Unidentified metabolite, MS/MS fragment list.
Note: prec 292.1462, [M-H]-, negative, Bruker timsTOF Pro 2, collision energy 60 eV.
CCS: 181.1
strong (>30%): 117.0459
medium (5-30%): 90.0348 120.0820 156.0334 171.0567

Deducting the [M-H]- adduct from the precursor gives 292.1462 + 1.0073 = 293.1535 Da.
Searched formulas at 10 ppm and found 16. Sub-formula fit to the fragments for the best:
C15H20FN3O2 -1.6 ppm, 100%
C18H19N3O +2.3 ppm, 100%
C11H16FN9 +7.5 ppm, 87%
C15H23N3OS -9.2 ppm, 100%
Tied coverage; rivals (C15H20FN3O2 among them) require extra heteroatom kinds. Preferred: C18H19N3O, +2.3 ppm, RDBE 11.
Product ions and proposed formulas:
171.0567 C10H7N2O-, loss of C8H11N
156.0334 C9H4N2O-, loss of C9H14N
120.0820 C8H10N-, loss of C10H8N2O
117.0459 C7H5N2-, loss of C11H13NO
90.0348 C6H4N-, loss of C12H14N2O
Substructures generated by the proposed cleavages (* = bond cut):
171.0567 *C(C)C(=O)Nc1cccc(C#N)c1
156.0334 *C(*)C(=O)Nc1cccc(C#N)c1
120.0820 *Nc1cc(C)cc(C)c1
117.0459 *Nc1cccc(C#N)c1
Result: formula C18H19N3O, SMILES Cc1cc(C)cc(NC(C)C(=O)Nc2cccc(C#N)c2)c1
